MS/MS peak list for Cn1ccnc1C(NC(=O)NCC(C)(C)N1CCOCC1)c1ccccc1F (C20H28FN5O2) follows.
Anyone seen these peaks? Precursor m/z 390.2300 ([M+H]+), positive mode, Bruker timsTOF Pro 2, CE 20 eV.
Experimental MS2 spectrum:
HIGH: 159.150 [C8H19N2O+], 185.129 [C9H17N2O2+], 189.083 [C11H10FN2+], 206.109 [C11H13FN3+], 232.089 [C12H11FN3O+], 390.230 [C20H29FN5O2+]
LOW: 142.123 [C8H16NO+], 303.162 [C16H20FN4O+]
Ion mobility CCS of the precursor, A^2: 190.0
